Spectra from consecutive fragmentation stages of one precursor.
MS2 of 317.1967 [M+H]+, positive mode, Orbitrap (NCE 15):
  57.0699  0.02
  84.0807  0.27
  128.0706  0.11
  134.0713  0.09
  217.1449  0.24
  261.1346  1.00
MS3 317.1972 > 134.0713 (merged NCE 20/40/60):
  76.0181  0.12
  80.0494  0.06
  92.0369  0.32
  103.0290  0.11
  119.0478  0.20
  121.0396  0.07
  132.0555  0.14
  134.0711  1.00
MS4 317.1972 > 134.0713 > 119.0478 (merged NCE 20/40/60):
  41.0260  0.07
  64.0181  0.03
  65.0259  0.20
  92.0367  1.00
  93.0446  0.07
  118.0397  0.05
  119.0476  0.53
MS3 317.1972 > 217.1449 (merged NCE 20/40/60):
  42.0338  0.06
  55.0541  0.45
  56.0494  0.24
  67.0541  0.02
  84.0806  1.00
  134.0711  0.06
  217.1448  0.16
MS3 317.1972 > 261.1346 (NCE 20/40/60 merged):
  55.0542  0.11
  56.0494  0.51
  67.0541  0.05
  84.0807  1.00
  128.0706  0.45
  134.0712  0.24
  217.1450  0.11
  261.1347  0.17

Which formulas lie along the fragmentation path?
C17H25N4O2+ -(C10H17NO2)-> C7H8N3+ -(CH3)-> C6H5N3+
C17H25N4O2+ -(C5H8O2)-> C12H17N4+
C17H25N4O2+ -(C4H8)-> C13H17N4O2+
1. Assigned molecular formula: C17H24N4O2
2. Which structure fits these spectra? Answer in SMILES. O=C(OC(C)(C)C)N1CCC(N(C)c2cc(C#N)ccn2)CC1
